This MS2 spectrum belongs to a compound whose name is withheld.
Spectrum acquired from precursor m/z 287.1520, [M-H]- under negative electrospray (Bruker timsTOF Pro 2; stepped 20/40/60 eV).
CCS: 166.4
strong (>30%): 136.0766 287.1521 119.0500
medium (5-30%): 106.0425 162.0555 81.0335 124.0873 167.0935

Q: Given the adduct [M-H]-, what is the neutral mass? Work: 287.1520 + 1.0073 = 288.1593 Da.
Of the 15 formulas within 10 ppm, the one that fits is C15H20N4O2 (+2.3 ppm, RDBE 8).
Interpretation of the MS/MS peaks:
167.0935 C7H11N4O-, loss of C8H8O
162.0555 C9H8NO2-, loss of C6H11N3
136.0766 C8H10NO-, loss of C7H9N3O
124.0873 C6H10N3-, loss of C9H9NO2
119.0500 C8H7O-, loss of C7H12N4O
106.0425 C5H4N3-, loss of C10H15NO2
Bond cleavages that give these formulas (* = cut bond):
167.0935 *NC(=O)Nc1cnn(C(C)C)c1
162.0555 *C(=O)NCCc1ccc(O)cc1
136.0766 *NCCc1ccc(O)cc1
124.0873 *Nc1cnn(C(C)C)c1
So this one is 1-[2-(4-hydroxyphenyl)ethyl]-3-[1-(propan-2-yl)-1H-pyrazol-4-yl]urea, C15H20N4O2, with SMILES CC(C)n1cc(NC(=O)NCCc2ccc(O)cc2)cn1.
